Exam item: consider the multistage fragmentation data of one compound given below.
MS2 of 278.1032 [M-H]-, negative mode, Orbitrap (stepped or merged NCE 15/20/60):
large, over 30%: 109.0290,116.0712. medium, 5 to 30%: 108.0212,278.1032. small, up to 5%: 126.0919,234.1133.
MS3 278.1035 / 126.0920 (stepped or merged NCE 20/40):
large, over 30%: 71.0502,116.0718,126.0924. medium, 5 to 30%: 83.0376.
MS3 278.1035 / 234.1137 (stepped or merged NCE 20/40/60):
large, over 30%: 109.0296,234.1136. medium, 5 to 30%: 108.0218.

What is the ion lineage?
C14H16NO5-, minus C7H4O4 gives C7H12NO-
C14H16NO5-, minus CO2 gives C13H16NO3-
- Which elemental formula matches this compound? C14H17NO5
- Inferred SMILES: CCCN(CC(=O)O)C(=O)C1COc2ccccc2O1
